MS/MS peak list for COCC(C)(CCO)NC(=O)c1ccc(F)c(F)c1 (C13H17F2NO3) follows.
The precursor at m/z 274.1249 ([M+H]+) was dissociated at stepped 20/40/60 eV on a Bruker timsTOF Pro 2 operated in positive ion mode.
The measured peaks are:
85.0653 (367) C5H9O+
99.0810 (185) C6H11O+
113.0202 (388) C6H3F2+
140.0308 (57) C7H4F2N+
141.0163 (900) C7H3F2O+
158.0419 (493) C7H6F2NO+
228.0834 (38) C11H12F2NO2+
242.0996 (999) C12H14F2NO2+
256.1152 (534) C13H16F2NO2+
274.1255 (72) C13H18F2NO3+
Collision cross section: 156.2
